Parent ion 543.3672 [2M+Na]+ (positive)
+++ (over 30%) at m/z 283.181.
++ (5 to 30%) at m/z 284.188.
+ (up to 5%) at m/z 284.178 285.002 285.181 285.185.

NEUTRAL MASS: 260.1889
FORMULA: C16H24N2O
INSTRUMENT: Bruker timsTOF Pro 2
COLLISION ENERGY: 20 eV
CCS: 237.8
